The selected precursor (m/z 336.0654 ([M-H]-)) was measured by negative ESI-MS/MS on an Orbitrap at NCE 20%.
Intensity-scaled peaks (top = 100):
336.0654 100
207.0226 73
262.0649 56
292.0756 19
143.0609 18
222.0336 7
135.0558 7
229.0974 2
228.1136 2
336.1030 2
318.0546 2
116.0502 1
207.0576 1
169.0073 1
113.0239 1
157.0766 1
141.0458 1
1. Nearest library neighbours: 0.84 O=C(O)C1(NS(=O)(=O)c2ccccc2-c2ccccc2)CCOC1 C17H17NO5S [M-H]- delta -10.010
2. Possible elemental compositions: C16H12N5O2P (-0.5 ppm), C10H19F3NO4PS (+0.7 ppm), C17H12ClN5O (-1.1 ppm), C14H15N3O5S (-1.7 ppm), C9H15F4N3O4S (+2.2 ppm); 46 CHNOPSFCl formulas within 5 ppm
3. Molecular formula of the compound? C14H15N3O5S
4. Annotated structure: O=C(O)C1(NS(=O)(=O)c2cnn(-c3ccccc3)c2)CCOC1
